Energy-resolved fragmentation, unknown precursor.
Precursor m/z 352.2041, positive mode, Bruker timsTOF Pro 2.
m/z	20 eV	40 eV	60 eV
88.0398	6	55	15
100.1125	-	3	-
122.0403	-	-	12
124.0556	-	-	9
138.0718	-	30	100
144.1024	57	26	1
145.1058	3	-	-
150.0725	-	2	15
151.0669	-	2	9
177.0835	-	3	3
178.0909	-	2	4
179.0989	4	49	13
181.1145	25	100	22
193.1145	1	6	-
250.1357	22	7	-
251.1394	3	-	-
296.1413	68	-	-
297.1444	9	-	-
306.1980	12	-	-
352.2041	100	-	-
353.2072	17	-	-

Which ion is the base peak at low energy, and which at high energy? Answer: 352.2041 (C18H27FN3O3+) and 138.0718 (C8H9FN+), respectively.
1. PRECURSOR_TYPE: [M+H]+
2. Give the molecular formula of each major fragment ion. 306.1980 C17H25FN3O+; 296.1413 C14H19FN3O3+; 250.1357 C13H17FN3O+; 181.1145 C10H14FN2+; 179.0989 C10H12FN2+; 150.0725 C9H9FN+; 144.1024 C7H14NO2+; 138.0718 C8H9FN+
3. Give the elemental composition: C18H26FN3O3
4. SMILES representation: CCC(C)N(CC(=O)O)CC(=O)N1CCN(c2ccccc2F)CC1
